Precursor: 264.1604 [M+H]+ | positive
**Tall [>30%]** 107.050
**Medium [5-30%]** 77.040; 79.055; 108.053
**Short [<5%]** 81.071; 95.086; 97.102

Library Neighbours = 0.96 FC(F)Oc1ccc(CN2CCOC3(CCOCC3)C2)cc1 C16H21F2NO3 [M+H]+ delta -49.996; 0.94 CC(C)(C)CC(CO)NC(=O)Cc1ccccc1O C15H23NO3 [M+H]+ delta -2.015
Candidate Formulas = C15H21NO3 (+3.7 ppm), C13H23F2NS (+4.5 ppm), C9H22N5O2P (+7.6 ppm); 9 CHNOPSFCl formulas within 10 ppm
Formula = C15H21NO3
Fragments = 107.050 C7H7O+; 79.055 C6H7+; 77.040 C6H5+
Smiles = O=C(CC1CCCCC1O)NCc1cccc(O)c1
Instrument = Bruker timsTOF Pro 2
Collision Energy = 40 eV
Ccs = 167.7
